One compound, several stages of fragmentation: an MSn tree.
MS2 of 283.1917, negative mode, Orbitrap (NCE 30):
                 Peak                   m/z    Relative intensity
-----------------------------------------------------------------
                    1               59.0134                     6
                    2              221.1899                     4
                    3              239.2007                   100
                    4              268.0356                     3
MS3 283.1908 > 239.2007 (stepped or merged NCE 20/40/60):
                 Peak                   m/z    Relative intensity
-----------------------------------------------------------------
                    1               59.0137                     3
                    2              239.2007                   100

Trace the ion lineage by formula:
C16H27O4- -(CO2)-> C15H27O2-
adduct	[M-H]-
formula	C16H28O4
smiles	CCCCCCC1OC23OC1CCC2CCC(O)C3O
